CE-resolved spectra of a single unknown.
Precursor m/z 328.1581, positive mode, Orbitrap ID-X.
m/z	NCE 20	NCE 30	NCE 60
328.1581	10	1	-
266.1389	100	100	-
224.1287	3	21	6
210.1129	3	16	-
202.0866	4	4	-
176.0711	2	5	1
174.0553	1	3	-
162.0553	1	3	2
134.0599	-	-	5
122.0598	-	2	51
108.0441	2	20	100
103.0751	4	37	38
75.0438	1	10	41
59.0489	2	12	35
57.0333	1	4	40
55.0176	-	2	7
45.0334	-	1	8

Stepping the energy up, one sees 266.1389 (C14H20NO4+) lose its lead to 108.0441 (C6H6NO+).
Q: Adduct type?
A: [M]+
Q: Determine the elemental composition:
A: C16H26NO4S+
Q: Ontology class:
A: Benzenoids > Phenol ethers
Q: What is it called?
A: Suplatast
Q: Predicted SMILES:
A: CCOCC(O)COc1ccc(NC(=O)CC[S+](C)C)cc1
